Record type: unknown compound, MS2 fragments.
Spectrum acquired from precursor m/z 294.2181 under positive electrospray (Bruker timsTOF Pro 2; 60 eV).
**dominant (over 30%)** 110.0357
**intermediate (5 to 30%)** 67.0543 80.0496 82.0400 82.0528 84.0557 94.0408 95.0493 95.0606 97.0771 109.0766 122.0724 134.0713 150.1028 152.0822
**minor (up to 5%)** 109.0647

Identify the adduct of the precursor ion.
[M+H]+
What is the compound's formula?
C16H27N3O2
Assigned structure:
CC(C)Cn1ncc(NC(=O)C(O)C2CCC2)c1C(C)C
